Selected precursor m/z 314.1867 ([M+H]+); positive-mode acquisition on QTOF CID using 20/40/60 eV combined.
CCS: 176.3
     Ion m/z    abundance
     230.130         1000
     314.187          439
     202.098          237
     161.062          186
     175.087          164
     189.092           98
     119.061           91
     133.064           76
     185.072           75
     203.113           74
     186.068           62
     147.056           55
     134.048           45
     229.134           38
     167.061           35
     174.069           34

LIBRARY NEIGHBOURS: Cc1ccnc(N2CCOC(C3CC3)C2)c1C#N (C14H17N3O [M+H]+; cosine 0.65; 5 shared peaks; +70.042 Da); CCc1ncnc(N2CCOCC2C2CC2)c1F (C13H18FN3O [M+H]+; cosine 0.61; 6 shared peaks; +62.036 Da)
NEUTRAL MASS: 313.1790
FORMULA: C18H23N3O2
PRECURSOR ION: C18H24N3O2+
FRAGMENTS: 230.130 C13H16N3O+; 229.134 C14H17N2O+; 202.098 C11H12N3O+; 186.068 C10H8N3O+; 185.072 C11H9N2O+; 175.087 C10H11N2O+; 147.056 C8H7N2O+; 119.061 C7H7N2+
NAME: 3-(2-cyclopropyl-6-methylmorpholin-4-yl)-1-ethyl-1,2-dihydroquinoxalin-2-one
SMILES: CCn1c(=O)c(N2CC(C)OC(C3CC3)C2)nc2ccccc21
